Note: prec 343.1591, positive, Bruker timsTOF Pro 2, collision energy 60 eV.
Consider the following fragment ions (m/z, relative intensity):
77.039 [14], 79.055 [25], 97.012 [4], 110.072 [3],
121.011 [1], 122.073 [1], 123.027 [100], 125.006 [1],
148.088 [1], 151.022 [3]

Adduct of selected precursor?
[M+H]+
Neutral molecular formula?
C18H22N4OS
Putative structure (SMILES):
c1(C2CC2)ccsc1C(=O)N1CCC(Nc2ccc(C)nn2)CC1
